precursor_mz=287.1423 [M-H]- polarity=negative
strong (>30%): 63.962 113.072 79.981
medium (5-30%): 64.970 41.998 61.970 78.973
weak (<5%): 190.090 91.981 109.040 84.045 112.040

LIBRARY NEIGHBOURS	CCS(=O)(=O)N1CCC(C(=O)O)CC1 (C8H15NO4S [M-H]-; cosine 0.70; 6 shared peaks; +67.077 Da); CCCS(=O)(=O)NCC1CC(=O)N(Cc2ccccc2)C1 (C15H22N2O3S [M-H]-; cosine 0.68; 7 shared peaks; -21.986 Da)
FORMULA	C13H24N2O3S
PRECURSOR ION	C13H23N2O3S-
FRAGMENTS	113.072 C5H9N2O-, 79.981 H2NO2S-, 64.970 HO2S-, 63.962 O2S-, 41.998 CNO-
RDBE	3
SMILES	C1NC(=O)CC1CNS(=O)(=O)CCC1CCCCC1
INSTRUMENT	Orbitrap ID-X
COLLISION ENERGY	NCE 60
